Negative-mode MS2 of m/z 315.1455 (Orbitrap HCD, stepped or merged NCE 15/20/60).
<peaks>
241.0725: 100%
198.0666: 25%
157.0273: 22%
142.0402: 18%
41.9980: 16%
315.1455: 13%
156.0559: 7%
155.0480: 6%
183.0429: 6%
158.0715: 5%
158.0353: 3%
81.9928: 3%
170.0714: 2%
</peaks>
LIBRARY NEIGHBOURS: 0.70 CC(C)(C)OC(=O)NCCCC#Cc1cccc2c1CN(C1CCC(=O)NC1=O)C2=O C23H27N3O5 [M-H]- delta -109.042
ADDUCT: [M-H]-
FORMULA: C16H20N4O3
FRAGMENTS: 241.0725 C12H9N4O2-, 198.0666 C11H8N3O-, 157.0273 C8H3N3O-
GROUPS: lactam; aniline nitrogen; nitrile; carbamate; benzene ring
SMILES: CC1Nc2cc(C#N)ccc2NC(=O)C1NC(=O)OC(C)(C)C
